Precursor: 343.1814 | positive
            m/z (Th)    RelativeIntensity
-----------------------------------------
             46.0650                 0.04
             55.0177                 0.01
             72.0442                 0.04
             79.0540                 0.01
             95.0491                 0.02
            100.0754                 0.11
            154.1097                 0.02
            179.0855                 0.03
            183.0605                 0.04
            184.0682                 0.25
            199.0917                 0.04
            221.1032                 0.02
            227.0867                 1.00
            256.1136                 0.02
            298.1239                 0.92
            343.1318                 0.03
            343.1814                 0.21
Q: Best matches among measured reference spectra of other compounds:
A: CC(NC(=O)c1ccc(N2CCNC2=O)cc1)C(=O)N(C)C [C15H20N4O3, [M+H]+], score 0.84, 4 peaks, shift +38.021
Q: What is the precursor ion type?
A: [M+H]+
Q: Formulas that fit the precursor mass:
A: C20H23FN2O2 (-0.7 ppm), C14H31ClN2O3S (-0.8 ppm), C12H25ClF2N6O (-1.5 ppm), C11H26N4O8 (-2.7 ppm), C16H32Cl2O3 (+3.7 ppm); 22 CHNOPSFCl formulas within 5 ppm
Q: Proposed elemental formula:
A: C20H23FN2O2
Q: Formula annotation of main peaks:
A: 298.1239 C18H17FNO2+; 227.0867 C15H12FO+; 199.0917 C14H12F+; 184.0682 C13H9F+; 100.0754 C5H10NO+
Q: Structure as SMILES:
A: Cc1ccc(-c2ccc(C(=O)NCCC(=O)N(C)C)c(F)c2)cc1C
Q: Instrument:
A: Orbitrap ID-X
Q: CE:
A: merged NCE 15/20/30/60
